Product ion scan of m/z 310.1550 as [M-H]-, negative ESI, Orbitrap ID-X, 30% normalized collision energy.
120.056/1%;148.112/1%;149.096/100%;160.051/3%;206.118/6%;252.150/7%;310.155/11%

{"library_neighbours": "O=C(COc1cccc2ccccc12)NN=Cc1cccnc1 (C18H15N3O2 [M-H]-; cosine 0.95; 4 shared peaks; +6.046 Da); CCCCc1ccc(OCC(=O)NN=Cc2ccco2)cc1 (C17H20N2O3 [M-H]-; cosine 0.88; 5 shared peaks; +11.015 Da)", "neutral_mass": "311.1634", "formula": "C18H21N3O2", "fragments": "252.150 C16H18N3-; 206.118 C12H16NO2-; 149.096 C10H13O-", "groups": "amide, benzene ring, pyridine", "smiles": "CC(C)(C)c1ccccc1OCC(=O)NN=Cc1ccncc1"}
